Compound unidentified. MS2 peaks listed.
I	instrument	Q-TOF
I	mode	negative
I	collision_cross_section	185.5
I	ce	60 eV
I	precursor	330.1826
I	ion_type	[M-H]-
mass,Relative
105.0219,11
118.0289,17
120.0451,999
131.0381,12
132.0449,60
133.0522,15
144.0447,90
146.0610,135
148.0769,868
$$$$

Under [M-H]-, neutral M equals 330.1826 + 1.0073 = 331.1899 Da.
formula_candidates=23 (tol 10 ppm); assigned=C18H25N3O3; error=+0.9 ppm; rdbe=8
Assigned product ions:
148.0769 C9H10NO-, loss of C9H14N2O2
146.0610 C9H8NO-, loss of C9H16N2O2
144.0447 C9H6NO-, loss of C9H18N2O2
132.0449 C8H6NO-, loss of C10H18N2O2
120.0451 C7H6NO-, loss of C11H18N2O2
The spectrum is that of 4-(8-hydroxy-1,2,3,4-tetrahydroquinoline-1-carbonyl)-N,N-dimethylpiperidine-1-carboxamide, C18H25N3O3, SMILES CN(C)C(=O)N1CCC(C(=O)N2CCCc3cccc(O)c32)CC1.
